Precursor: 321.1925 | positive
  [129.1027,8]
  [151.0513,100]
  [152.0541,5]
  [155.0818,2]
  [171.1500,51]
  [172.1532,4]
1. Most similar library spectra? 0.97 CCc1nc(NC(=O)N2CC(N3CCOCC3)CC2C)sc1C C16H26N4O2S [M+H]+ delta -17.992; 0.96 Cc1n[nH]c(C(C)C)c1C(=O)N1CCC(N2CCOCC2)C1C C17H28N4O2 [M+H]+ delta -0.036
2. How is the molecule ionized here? [M+H]+
3. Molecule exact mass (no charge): 320.1848
4. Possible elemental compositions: C16H24N4O3 (+1.2 ppm), C10H25N8O2P (+4.4 ppm), C14H23F3N4O (+8.8 ppm), C16H29FO3S (+9.6 ppm); 19 CHNOPSFCl formulas within 10 ppm
5. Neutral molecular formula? C16H24N4O3
6. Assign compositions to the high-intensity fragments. 171.1500 C9H19N2O+, 151.0513 C7H7N2O2+, 129.1027 C6H13N2O+
7. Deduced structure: n1ccc(NC(=O)N2CC(N3CCOCC3)CC2C)cc1OC
8. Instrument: Bruker timsTOF Pro 2
9. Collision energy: 20 eV
10. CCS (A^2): 184.2
